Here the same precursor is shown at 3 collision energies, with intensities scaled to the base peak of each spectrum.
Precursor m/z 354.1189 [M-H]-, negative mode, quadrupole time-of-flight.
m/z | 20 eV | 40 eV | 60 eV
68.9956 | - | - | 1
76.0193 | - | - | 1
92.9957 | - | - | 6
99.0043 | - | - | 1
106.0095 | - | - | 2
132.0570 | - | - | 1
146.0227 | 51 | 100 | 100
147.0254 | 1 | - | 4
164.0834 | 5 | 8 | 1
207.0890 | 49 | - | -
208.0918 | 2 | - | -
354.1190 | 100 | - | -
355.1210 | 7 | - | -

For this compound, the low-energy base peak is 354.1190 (C15H15F3N5O2-) and the high-energy base peak is 146.0227 (C6H3F3N-).
- Which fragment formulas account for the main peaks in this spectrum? 207.0890 C9H11N4O2-, 146.0227 C6H3F3N-
- what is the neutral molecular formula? C15H16F3N5O2
- Output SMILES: COCc1nc2n(n1)CC(NC(=O)c1cccnc1C(F)(F)F)CC2
